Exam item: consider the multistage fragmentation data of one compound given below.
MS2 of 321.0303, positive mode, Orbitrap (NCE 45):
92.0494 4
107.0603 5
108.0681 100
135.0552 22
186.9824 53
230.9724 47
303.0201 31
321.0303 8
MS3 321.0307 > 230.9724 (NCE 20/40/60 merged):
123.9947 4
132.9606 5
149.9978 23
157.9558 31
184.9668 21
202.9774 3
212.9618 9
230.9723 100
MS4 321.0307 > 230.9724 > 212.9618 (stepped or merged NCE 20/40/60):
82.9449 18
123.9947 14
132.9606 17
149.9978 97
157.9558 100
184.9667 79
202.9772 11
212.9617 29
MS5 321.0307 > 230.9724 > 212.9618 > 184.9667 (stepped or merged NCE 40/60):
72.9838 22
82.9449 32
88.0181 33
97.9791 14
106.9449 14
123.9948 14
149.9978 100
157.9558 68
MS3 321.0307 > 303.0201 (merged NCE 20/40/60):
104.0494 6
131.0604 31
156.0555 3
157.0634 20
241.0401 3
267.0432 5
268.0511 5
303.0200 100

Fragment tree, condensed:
C14H11Cl2N4O+ -(H2O)-> C14H9Cl2N4+
{"adduct": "[M+H]+", "formula": "C14H10Cl2N4O", "smiles": "O=C(NCc1ccncc1)c1cn2cc(Cl)cc(Cl)c2n1", "name": "6,8-dichloro-N-(4-pyridinylmethyl)imidazo[1,2-a]pyridine-2-carboxamide"}
